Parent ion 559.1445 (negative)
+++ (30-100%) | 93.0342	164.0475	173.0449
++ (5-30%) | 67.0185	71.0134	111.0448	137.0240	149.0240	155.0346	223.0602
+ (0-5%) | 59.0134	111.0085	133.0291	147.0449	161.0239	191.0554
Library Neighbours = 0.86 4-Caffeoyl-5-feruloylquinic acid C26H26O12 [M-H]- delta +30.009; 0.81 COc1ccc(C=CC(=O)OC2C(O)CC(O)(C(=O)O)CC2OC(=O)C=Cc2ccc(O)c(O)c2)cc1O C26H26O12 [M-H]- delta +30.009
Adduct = [M-H]-
Neutral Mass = 560.1530
Candidate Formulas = C21H30Cl2F4N6OS (+0.5 ppm), C27H28O13 (-2.2 ppm), C27H19F3N8O3 (-2.6 ppm), C20H25ClF3N10O2P (-4.0 ppm), C12H29Cl2F6N10O2P (+4.3 ppm); 362 CHNOPSFCl formulas within 5 ppm
Formula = C27H28O13
Fragments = 223.0602 C11H11O5-; 173.0449 C7H9O5-; 164.0475 C9H8O3-; 149.0240 C8H5O3-; 137.0240 C7H5O3-; 111.0448 C6H7O2-; 93.0342 C6H5O-; 67.0185 C4H3O-
Diagnostic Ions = 59.0134 = acetate or sugar cross-ring ion
Np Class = Shikimates and Phenylpropanoids; Phenylpropanoids (C6-C3)
Smiles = COc1cc(C=CC(=O)OC2C(O)CC(O)(C(=O)O)CC2OC(=O)C=Cc2ccc(O)c(O)c2)cc(OC)c1O
Name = 5-O-caffeoyl-4-O-sinapoylquinic acid
Main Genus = Gardenia
Instrument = Orbitrap ID-X
Collision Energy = 60% (normalized)
